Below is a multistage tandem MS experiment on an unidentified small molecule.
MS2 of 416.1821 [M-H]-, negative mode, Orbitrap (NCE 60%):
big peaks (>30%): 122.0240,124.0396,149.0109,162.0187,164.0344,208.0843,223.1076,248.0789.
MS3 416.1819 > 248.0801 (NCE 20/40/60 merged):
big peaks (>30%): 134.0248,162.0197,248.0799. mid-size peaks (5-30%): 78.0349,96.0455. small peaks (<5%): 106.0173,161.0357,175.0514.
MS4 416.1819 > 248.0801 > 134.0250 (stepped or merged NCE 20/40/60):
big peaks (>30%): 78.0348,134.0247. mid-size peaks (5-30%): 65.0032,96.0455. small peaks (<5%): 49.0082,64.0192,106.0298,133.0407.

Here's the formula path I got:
C21H26N3O6- -(C9H14NO2)-> C12H12N2O4- -(C5H8NO2)-> C7H4NO2-
FORMULA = C21H27N3O6
SMILES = O(C)c1ccc(NC(=O)Cn2cc(OC)c(=O)cc2CN2CCOCC2)cc1OC
